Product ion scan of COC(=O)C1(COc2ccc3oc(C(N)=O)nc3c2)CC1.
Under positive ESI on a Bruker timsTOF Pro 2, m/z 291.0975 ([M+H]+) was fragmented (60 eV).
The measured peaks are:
162.020  9 (C8H4NO3+)
148.039  2 (C8H6NO2+)
136.040  49 (C7H6NO2+)
134.024  60 (C7H4NO2+)
120.045  3 (C7H6NO+)
118.030  3 (C7H4NO+)
109.029  36 (C6H5O2+)
108.046  3 (C6H6NO+)
106.030  100 (C6H4NO+)
85.067  3 (C5H9O+)
81.034  26 (C5H5O+)
78.035  8
